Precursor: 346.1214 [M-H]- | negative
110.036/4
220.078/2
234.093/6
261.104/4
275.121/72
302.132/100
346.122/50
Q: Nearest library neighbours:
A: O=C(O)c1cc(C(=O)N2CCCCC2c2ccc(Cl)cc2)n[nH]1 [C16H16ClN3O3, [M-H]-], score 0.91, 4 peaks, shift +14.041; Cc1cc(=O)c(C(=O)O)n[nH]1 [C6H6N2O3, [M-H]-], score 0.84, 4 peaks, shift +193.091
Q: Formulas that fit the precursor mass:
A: C17H18FN3O4 (+1.6 ppm), C10H26N3O6PS (+2.0 ppm), C14H22ClF4NO2 (+3.3 ppm), C13H24ClF2NO5 (-7.0 ppm); 74 CHNOPSFCl formulas within 10 ppm
Q: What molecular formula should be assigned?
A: C17H18FN3O4
Q: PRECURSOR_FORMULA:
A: C17H17FN3O4-
Q: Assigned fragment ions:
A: 302.132 C16H17FN3O2-, 234.093 C13H13FNO2-, 110.036 C4H4N3O-
Q: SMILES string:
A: COc1c(F)cccc1CC1CCCN1C(=O)c1cc(C(=O)O)[nH]n1
Q: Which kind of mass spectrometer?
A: Bruker timsTOF Pro 2
Q: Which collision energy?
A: 20 eV
Q: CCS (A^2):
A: 181.2
